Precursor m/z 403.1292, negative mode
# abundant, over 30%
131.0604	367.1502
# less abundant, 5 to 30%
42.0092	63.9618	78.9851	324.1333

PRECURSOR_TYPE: [M+Cl]-
Which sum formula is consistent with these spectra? C18H20N6O3
Q: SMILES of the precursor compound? c1cc(C)ccc1-n1nnnc1CNC(=O)c1ccnc(OCCOC)c1
Which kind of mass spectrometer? Orbitrap ID-X
Which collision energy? NCE 15/20/60 merged
